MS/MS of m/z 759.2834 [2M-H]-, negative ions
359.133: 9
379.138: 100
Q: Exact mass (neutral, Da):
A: 380.1449
Q: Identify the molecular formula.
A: C21H18F2N4O
Q: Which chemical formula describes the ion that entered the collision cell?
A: C42H35F4N8O2-
Q: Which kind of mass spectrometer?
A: Bruker timsTOF Pro 2
Q: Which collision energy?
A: 40 eV
Q: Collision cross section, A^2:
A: 271.1
